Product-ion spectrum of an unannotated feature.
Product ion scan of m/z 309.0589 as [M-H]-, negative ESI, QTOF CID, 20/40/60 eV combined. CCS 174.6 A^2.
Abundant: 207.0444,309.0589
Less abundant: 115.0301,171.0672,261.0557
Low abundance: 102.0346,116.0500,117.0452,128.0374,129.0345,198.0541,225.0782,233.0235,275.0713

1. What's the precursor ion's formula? C13H14ClN4OS-
2. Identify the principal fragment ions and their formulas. 261.0557 C12H10ClN4O-, 207.0444 C9H8ClN4-, 171.0672 C9H7N4-
3. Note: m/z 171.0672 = C9H7N4-
4. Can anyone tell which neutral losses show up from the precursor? CH4S (methanethiol) to 261.0557
5. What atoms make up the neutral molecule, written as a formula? C13H15ClN4OS
6. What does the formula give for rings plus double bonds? 8
7. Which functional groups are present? amide, thioether, benzene ring, aryl chloride
8. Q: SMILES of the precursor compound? CSC(C)C(=O)Nc1ccc(-c2n[nH]c(C)n2)c(Cl)c1
